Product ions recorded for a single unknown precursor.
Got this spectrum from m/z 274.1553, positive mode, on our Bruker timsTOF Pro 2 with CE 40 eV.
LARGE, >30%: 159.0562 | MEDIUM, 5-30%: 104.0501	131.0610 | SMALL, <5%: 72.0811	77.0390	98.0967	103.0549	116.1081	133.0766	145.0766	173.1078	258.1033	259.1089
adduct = [M+H]+
formula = C15H19N3O2
smiles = Cc1cccc2c(C(=O)N3CCCOC(C)C3)n[nH]c12
